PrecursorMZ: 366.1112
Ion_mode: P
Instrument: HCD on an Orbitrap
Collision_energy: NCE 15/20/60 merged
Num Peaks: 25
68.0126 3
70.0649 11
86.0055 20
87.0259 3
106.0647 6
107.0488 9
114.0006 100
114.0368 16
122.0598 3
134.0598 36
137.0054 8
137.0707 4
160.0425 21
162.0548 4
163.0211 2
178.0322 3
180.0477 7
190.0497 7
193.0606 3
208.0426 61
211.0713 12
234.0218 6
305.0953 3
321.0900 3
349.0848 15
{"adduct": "[M+H]+", "formula": "C16H19N3O5S", "smiles": "CC1(C)SC2C(NC(=O)C(N)c3ccc(O)cc3)C(=O)N2C1C(=O)O", "name": "amoxicillin"}
